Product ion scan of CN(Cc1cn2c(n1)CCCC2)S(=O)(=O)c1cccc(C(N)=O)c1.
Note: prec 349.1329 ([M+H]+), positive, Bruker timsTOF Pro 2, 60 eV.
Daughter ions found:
80.049 ... 27
93.057 ... 28 [C6H7N+]
94.053 ... 81 [C5H6N2+]
107.061 ... 88 [C6H7N2+]
108.081 ... 58
118.065 ... 38 [C8H8N+]
120.068 ... 106 [C7H8N2+]
135.092 ... 999 [C8H11N2+]
Ion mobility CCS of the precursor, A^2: 175.4
